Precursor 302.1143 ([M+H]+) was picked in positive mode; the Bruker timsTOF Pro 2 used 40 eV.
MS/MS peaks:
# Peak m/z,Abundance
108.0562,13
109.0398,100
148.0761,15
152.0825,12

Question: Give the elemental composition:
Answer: C15H15N3O4
Question: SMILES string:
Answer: Cn1ccc(C(=O)N2CCOc3ccccc3C2C(=O)O)n1
Question: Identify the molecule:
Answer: 4-(1-methyl-1H-pyrazole-3-carbonyl)-2,3,4,5-tetrahydro-1,4-benzoxazepine-5-carboxylic acid
